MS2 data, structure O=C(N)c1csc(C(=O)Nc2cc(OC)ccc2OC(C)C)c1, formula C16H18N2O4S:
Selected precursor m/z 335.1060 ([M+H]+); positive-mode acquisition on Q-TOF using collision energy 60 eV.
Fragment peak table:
msms <- data.frame(mz = c(68.9796, 70.0289, 70.9951, 77.0022, 82.9950, 86.9901, 95.0132, 95.0493, 98.0061, 107.9906, 110.9903, 120.0085, 123.0443, 126.0014, 135.9858, 153.9964),
  intensity = c(16, 13, 8, 7, 32, 14, 25, 29, 15, 15, 91, 30, 20, 22, 51, 100),
  label = c(NA, NA, NA, NA, "C4H3S+", NA, NA, "C6H7O+", "C4H4NS+", "C5H2NS+", "C5H3OS+", NA, "C7H7O2+", "C5H4NOS+", "C6H2NOS+", "C6H4NO2S+"))
CCS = 180.2
